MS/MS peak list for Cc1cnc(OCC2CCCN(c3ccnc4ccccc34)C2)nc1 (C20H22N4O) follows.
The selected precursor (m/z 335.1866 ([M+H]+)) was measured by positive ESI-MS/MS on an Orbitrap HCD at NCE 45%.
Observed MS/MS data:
69.070 2 C5H9+
96.081 2 C6H10N+
111.055 3 C5H7N2O+
130.065 3 C9H8N+
157.076 10 C10H9N2+
169.076 8 C11H9N2+
170.084 2 C11H10N2+
171.092 100 C11H11N2+
183.092 3 C12H11N2+
197.107 4 C13H13N2+
209.107 4 C14H13N2+
210.115 4 C14H14N2+
223.123 14 C15H15N2+
225.139 70 C15H17N2+
335.186 13 C20H23N4O+
